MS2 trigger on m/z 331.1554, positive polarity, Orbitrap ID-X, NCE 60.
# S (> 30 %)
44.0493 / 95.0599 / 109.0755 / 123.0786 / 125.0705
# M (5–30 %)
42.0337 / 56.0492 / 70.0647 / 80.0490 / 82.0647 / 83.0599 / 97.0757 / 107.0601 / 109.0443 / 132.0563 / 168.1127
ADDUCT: [M+H-H2O]+
FORMULA: C17H21FN4O3
FRAGMENTS: 125.0705 C6H9N2O+; 123.0786 C6H9N3+; 109.0755 C6H9N2+; 95.0599 C5H7N2+; 44.0493 C2H6N+
DIAGNOSTIC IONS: 109.0443 = fluorobenzyl
SMILES: Cn1cc(C2CN(C(=O)NCc3ccc(CO)c(F)c3)CCO2)cn1
